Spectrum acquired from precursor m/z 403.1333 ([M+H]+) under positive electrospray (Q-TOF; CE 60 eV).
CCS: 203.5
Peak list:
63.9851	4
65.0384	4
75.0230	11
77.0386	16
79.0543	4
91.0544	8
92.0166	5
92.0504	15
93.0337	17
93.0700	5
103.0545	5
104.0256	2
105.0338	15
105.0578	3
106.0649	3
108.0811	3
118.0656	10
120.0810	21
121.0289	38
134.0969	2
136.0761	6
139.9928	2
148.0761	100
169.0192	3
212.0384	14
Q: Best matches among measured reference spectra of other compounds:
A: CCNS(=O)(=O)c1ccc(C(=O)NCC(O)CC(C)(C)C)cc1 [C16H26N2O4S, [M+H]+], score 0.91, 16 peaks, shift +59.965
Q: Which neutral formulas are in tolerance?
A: C14H25Cl2F5N2O (-1.0 ppm), C20H22N2O5S (+2.7 ppm), C16H26F3O4PS (+4.7 ppm); 179 CHNOPSFCl formulas within 10 ppm
Q: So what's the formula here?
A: C20H22N2O5S
Q: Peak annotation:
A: 148.0761 C9H10NO+; 121.0289 C7H5O2+; 120.0810 C8H10N+; 93.0337 C6H5O+; 77.0386 C6H5+
Q: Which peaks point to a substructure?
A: 105.0338 = benzoyl; 91.0544 = benzyl/tropylium; 77.0386 = phenyl
Q: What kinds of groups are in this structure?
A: ester; amide; sulfonamide; benzene ring
Q: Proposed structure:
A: CCNS(=O)(=O)c1ccc(C(=O)OCC(=O)N2CCCc3ccccc32)cc1
